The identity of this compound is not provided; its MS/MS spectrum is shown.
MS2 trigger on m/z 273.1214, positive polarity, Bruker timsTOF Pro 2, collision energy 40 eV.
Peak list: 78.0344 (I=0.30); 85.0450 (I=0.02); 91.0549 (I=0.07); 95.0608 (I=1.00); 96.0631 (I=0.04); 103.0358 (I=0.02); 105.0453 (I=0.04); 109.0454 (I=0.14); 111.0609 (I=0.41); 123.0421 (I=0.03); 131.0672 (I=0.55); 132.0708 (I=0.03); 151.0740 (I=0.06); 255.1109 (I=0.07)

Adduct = [M+H]+
Neutral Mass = 272.1136
Formula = C13H15F3N2O
Rdbe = 6
Smiles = O=C(Nc1ccccn1)C1CCCC(C(F)(F)F)C1
